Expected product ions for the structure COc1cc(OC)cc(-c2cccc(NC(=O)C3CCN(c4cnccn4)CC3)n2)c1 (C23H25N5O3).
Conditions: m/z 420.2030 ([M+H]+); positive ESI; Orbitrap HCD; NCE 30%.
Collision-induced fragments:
108.0555/0.17 = C5H6N3+ | 162.1025/0.32 = C9H12N3+ | 190.0974/1.00 = C10H12N3O+ | 231.1128/0.13 = C13H15N2O2+ | 420.2024/0.05 = C23H26N5O3+
